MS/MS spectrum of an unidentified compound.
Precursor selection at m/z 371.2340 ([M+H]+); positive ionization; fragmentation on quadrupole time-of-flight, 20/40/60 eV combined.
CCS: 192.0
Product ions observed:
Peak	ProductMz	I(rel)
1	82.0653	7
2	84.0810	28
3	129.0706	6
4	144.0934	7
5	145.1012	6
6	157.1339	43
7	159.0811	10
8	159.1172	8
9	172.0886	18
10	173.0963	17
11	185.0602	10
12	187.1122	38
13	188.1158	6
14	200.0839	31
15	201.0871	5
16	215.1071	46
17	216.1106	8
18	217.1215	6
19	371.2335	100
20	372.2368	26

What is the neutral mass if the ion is [M+H]+? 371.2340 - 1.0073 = 370.2267 Da.
The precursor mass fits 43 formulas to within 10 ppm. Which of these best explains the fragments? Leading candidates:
C15H30N8OS +1.1 ppm, 86%
C22H30N2O3 +2.9 ppm, 88%
C16H31N6O2P +5.7 ppm, 71%
Candidate C22H30N2O3 preferred (+2.9 ppm, RDBE 9); candidates such as C15H30N8OS achieve the same coverage only with more heteroatom kinds.
My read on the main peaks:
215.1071 C14H15O2+, loss of C8H16N2O
200.0839 C13H12O2+, loss of C9H19N2O
187.1122 C13H15O+, loss of C9H16N2O2
173.0963 C12H13O+, loss of C10H18N2O2
172.0886 C12H12O+, loss of C10H19N2O2
157.1339 C8H17N2O+, loss of C14H14O2
84.0810 C5H10N+, loss of C17H21NO3; tetrahydropyridinium (piperidine type)
Structural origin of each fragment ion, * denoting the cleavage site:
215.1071 *C(=O)C1CC12CCOc1cc(C)c(C)cc12
187.1122 *C1CC12CCOc1cc(C)c(C)cc12
157.1339 *N1CCC(N(C)C(C)=O)CC1
84.0810 *C1CCN(*)CC1
All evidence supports C22H30N2O3 with the connectivity C1CN(C(=O)C2CC23CCOc2cc(C)c(C)cc23)CCC1N(C)C(C)=O.
